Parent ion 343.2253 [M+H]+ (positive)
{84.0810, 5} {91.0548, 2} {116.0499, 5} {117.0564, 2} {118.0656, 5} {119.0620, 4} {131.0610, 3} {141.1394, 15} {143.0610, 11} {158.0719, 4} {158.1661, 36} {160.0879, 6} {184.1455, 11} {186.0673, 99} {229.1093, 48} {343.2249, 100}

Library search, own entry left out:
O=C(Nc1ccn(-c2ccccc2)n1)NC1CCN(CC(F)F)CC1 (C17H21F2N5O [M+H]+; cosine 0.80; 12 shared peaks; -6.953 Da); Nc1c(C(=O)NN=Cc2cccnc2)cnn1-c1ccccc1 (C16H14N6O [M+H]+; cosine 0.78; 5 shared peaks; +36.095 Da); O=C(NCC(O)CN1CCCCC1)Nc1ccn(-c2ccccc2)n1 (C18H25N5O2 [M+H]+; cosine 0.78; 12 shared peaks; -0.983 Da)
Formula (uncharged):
C18H26N6O
Translate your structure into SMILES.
CCN1CCN(CCNC(=O)Nc2ccn(-c3ccccc3)n2)CC1
MS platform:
Bruker timsTOF Pro 2
Energy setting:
stepped 20/40/60 eV
Collision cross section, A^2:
190.6
